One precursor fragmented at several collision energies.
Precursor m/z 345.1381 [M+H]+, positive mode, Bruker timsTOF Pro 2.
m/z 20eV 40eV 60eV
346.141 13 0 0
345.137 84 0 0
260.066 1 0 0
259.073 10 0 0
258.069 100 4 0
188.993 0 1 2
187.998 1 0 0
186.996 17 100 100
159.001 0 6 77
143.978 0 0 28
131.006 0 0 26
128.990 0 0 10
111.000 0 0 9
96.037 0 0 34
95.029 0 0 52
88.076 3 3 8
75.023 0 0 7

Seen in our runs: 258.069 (C12H14ClFNO2+) tops the low-energy scan, 186.996 (C8H5ClFO2+) tops the high-energy scan.
formula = C16H22ClFN2O3
name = 3-chloro-2-fluoro-5-methoxy-N-[2-methyl-2-(morpholin-4-yl)propyl]benzamide
smiles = COc1cc(Cl)c(F)c(C(=O)NCC(C)(C)N2CCOCC2)c1
